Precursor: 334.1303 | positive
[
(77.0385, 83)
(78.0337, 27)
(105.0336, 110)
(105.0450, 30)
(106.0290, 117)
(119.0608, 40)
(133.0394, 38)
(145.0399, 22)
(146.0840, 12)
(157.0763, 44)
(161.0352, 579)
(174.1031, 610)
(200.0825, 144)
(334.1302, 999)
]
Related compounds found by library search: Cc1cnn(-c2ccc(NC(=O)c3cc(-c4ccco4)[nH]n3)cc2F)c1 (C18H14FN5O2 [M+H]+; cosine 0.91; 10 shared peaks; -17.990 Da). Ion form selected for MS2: [M+H]+. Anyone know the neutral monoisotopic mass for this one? 333.1226. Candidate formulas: C15H24FNO2S2 (-0.7 ppm), C18H15N5O2 (+1.3 ppm), C17H20ClN3O2 (-4.1 ppm), C10H19F4N5OS (-4.9 ppm), C15H25ClNO3P (-9.1 ppm); 57 CHNOPSFCl formulas within 10 ppm. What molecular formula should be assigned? C18H15N5O2. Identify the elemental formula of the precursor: C18H16N5O2+. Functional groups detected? amide, benzene ring, furan, imidazole, pyrazole. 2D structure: Cc1cnc(-c2cccc(NC(=O)c3cc(-c4ccco4)[nH]n3)c2)[nH]1. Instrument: Bruker timsTOF Pro 2. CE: 20/40/60 eV combined. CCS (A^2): 188.0.
